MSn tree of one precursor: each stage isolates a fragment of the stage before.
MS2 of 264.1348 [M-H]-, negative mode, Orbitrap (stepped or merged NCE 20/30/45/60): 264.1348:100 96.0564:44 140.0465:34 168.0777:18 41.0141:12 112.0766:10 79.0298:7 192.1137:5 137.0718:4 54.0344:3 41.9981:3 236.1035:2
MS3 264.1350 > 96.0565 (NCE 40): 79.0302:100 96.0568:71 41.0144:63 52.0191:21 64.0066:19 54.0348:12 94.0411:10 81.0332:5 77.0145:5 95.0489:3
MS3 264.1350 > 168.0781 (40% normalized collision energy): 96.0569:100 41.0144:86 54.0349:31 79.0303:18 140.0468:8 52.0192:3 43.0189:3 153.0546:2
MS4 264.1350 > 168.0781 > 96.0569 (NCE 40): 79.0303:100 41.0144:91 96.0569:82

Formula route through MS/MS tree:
C13H18N3O3- -(C9H12O3)-> C4H6N3-
C13H18N3O3- -(C6H8O)-> C7H10N3O2- -(C3H4O2)-> C4H6N3-
{"formula": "C13H19N3O3", "smiles": "CCOC(=O)c1[nH]nc(NC(=O)C(C)C2CC2)c1C"}
